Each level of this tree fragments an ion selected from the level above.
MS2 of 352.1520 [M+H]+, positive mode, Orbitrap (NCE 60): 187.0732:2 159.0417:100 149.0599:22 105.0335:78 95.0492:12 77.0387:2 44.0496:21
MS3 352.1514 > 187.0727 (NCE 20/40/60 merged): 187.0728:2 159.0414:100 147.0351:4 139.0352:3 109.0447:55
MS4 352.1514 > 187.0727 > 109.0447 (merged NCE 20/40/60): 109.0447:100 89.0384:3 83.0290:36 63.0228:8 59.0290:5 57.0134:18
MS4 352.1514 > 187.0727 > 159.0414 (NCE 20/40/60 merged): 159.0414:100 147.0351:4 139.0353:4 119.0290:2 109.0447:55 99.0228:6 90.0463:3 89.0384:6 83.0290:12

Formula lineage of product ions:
C19H21F3NO2+ -(C9H11NO2)-> C10H10F3+ -(C3H4F2)-> C7H6F+
C19H21F3NO2+ -(C9H11NO2)-> C10H10F3+ -(C2H4)-> C8H6F3+
{"formula": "C19H20F3NO2", "class": "Benzene and substituted derivatives / Benzoic acids and derivatives", "smiles": "CC(Cc1cccc(C(F)(F)F)c1)NCCOC(=O)c1ccccc1", "name": "benfluorex"}
